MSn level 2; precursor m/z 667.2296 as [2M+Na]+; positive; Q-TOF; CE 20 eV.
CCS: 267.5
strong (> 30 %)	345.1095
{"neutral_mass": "322.1197", "formula": "C15H19ClN4O2"}
